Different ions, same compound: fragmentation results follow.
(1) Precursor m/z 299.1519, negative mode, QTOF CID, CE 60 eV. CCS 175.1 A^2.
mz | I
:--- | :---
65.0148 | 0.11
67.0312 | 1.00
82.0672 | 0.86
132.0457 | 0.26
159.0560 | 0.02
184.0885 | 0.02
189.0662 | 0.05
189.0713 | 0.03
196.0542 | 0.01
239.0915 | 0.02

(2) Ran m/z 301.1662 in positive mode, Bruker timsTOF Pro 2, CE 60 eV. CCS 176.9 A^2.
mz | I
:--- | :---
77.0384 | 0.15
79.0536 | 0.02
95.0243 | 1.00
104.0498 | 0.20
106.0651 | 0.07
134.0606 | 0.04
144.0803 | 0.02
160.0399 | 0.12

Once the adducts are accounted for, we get 300.1592 from 299.1519 as [M-H]-; 300.1589 from 301.1662 as [M+H]+.
Q: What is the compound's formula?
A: C16H20N4O2
Q: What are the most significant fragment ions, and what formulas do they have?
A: from the [M-H]- precursor, 189.0662 C10H9N2O2-, 132.0457 C8H6NO-, 67.0312 C3H3N2-, 65.0148 C3HN2-
Q: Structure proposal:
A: CCCn1nccc1C(=O)Nc1ccc(C)cc1C(=O)NC
